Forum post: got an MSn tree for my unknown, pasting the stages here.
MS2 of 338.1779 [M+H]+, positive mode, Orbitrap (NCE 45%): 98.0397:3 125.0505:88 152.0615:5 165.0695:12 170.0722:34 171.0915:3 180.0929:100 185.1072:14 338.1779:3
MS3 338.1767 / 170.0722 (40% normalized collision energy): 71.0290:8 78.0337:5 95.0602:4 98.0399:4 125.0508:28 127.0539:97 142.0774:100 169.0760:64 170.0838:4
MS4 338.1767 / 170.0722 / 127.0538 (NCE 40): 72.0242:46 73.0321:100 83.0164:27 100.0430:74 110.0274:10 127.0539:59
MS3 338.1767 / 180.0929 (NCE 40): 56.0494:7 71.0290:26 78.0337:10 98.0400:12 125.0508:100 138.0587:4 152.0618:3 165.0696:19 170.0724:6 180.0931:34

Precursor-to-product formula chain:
C19H21FN5+, minus C9H13FN2 gives C10H8N3+, minus HN3 gives C10H7+
C19H21FN5+, minus C10H10N2 gives C9H11FN3+
FORMULA: C19H20FN5
SMILES: n1(C2CN(c3ncnc(CC)c3F)C2)c(C2CC2)nc2ccccc21
